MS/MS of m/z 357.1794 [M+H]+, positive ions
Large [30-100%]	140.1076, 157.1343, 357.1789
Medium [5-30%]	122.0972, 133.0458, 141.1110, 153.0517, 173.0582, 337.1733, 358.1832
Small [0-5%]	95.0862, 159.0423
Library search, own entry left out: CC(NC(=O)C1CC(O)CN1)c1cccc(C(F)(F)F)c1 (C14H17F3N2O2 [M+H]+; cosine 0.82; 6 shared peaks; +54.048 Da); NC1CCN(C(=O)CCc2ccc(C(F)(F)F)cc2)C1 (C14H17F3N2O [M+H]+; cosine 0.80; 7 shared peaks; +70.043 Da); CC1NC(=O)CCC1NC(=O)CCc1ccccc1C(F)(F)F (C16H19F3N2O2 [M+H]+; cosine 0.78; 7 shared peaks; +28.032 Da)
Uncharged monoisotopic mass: 356.1712
Determine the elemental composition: C18H23F3N2O2
Neutral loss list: FH (hydrogen fluoride) to 337.1733
SMILES: NC(=O)CCC1CCN(C(=O)CCc2ccc(C(F)(F)F)cc2)CC1
Instrument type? Bruker timsTOF Pro 2
CE: 20/40/60 eV combined
CCS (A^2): 176.8
